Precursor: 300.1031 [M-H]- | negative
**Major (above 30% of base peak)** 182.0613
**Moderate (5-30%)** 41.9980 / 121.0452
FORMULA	C17H16FNO3
GROUPS	carboxylic acid, amide, benzene ring, aryl fluoride
SMILES	O=C(O)CC(NC(=O)Cc1ccccc1)c1cccc(F)c1
INSTRUMENT	Orbitrap ID-X
COLLISION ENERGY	NCE 30%
